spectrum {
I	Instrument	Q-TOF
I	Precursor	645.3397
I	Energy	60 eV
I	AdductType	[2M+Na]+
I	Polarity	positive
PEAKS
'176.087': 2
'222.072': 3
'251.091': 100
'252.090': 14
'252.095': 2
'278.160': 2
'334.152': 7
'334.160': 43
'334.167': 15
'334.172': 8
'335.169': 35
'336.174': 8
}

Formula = C17H21N5O
Fragments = 252.090 C13H10N5O+, 251.091 C12H12N4NaO+
Name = 2-methyl-1-{1-[(pyrrolidin-2-yl)methyl]-1H-1,2,3-triazole-4-carbonyl}-2,3-dihydro-1H-indole
Smiles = c1c(C(=O)N2c3ccccc3CC2C)nnn1CC1CCCN1
